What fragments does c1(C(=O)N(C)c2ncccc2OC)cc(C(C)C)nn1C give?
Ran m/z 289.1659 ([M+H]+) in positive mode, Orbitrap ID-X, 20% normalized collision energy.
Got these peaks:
151.086 [19] = C8H11N2O+ | 164.118 [17] = C9H14N3+ | 165.066 [34] = C8H9N2O2+ | 289.166 [100] = C15H21N4O2+
